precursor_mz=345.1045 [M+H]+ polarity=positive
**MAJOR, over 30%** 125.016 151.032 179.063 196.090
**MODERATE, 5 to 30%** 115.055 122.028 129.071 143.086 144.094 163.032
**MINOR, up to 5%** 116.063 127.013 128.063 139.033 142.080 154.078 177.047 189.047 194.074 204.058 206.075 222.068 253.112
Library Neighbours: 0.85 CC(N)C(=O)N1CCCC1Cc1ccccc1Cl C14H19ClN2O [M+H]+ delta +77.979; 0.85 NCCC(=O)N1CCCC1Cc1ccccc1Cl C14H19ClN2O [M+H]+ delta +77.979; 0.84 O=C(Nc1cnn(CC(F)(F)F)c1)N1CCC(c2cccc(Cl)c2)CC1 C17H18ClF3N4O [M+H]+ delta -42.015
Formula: C15H21ClN2O3S
Fragments: 196.090 C11H15ClN+; 151.032 C9H8Cl+; 144.094 C11H12+; 143.086 C11H11+; 129.071 C10H9+; 125.016 C7H6Cl+; 122.028 C3H8NO2S+; 115.055 C9H7+
Diagnostic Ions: 125.016 = chlorobenzyl
Smiles: CCS(=O)(=O)NCC(=O)N1CCCCC1c1cccc(Cl)c1
Instrument: Bruker timsTOF Pro 2
Collision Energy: 40 eV
Ccs: 179.2
